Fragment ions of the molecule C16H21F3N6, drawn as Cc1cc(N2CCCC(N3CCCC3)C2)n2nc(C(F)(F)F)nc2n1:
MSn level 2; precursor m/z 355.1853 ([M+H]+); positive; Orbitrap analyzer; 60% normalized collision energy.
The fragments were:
[230.0650, 100]
[177.0383, 65]
[228.0693, 42]
[67.0541, 33]
[284.1121, 22]
[256.0805, 16]
[218.0649, 15]
[110.0963, 13]
[84.0806, 12]
[132.0807, 7]
[126.0661, 5]
[108.0555, 5]
[65.0385, 5]
[254.0848, 4]
[55.0542, 4]
[201.0384, 4]
[134.0348, 4]
[117.0573, 3]
[108.0806, 3]
[72.0807, 3]
